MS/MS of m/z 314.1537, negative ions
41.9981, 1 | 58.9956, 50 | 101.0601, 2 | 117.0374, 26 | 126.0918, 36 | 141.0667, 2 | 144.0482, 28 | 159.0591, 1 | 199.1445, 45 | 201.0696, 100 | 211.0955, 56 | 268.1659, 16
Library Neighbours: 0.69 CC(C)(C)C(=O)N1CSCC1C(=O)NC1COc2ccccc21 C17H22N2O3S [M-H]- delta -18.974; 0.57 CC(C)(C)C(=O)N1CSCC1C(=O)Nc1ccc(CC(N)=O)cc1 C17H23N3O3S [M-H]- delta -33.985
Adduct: [M-H]-
Formula: C14H25N3O3S
Fragments: 211.0955 C9H13N3O3-; 201.0696 C8H13N2O2S-; 58.9956 C2H3S-
Smiles: O=C(N1CSCC1C(=O)NCCCNC(C)=O)C(C)(C)C
Instrument: Orbitrap ID-X
Collision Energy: NCE 30%
